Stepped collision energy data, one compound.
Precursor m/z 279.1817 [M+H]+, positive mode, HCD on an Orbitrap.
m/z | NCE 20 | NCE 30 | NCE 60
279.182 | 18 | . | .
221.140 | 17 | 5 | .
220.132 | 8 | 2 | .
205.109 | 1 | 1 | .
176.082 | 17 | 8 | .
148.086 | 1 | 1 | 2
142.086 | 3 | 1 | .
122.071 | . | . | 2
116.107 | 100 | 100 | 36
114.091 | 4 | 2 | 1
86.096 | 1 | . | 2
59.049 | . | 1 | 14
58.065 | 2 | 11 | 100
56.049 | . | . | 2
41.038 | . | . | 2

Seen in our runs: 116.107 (C6H14NO+) tops the low-energy scan, 58.065 (C3H8N+) tops the high-energy scan.
Fragments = 221.140 C11H17N4O+; 176.082 C9H10N3O+; 116.107 C6H14NO+; 59.049 C3H7O+; 58.065 C3H8N+
Formula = C14H22N4O2
Smiles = CC(CO)N(CC)Cc1cc(-c2cnn(C)c2C)no1
